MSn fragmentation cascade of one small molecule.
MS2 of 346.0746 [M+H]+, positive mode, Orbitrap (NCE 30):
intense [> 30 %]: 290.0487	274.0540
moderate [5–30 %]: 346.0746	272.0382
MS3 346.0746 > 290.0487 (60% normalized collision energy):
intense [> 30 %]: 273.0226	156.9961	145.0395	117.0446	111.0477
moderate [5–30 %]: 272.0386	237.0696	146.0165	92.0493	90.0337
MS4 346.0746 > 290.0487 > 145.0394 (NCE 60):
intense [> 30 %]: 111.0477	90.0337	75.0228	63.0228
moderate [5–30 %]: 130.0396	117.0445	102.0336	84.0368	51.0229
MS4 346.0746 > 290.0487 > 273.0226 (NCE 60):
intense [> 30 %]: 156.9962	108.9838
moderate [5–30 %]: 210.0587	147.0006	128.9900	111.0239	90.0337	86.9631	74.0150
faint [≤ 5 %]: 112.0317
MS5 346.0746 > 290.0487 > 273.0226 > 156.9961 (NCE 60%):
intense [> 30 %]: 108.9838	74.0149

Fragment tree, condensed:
C17H14ClFN3O2+ -(C3H4O)-> C14H10ClFN3O+ -(C6H5ClFN)-> C8H5N2O+
C17H14ClFN3O2+ -(C3H4O)-> C14H10ClFN3O+ -(H3N)-> C14H7ClFN2O+
1. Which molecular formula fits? C17H13ClFN3O2
2. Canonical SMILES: CCOC(=O)c1nc(Nc2ccc(F)c(Cl)c2)c2ccccc2n1
